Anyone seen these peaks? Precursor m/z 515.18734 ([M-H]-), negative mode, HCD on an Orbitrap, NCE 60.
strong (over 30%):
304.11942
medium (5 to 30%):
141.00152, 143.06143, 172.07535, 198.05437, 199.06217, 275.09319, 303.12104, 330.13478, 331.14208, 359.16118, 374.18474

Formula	C27H28N6O3S
Fragments	359.16118 C20H19N6O-, 330.13478 C19H16N5O-, 304.11942 C17H14N5O-, 143.06143 C9H7N2-, 141.00152 C6H5O2S-
Smiles	CN1CCN(c2ccc(C(=O)Nc3cc(-c4cccc(NS(=O)(=O)c5ccccc5)c4)[nH]n3)cc2)CC1
Name	bpr1j-097
